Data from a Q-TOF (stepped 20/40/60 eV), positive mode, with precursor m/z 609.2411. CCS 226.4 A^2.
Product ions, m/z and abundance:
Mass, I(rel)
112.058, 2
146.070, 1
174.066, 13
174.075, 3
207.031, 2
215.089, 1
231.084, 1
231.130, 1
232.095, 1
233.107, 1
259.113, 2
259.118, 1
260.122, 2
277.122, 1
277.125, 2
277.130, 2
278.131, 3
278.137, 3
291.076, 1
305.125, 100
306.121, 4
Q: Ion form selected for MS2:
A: [2M+H]+
Q: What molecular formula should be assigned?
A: C14H16N4O4
Q: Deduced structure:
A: Cc1nn(C)c2ncc(C(=O)NC3CCOC3C(=O)O)cc12
Q: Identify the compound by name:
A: rac-(2R,3S)-3-{1,3-dimethyl-1H-pyrazolo[3,4-b]pyridine-5-amido}oxolane-2-carboxylic acid
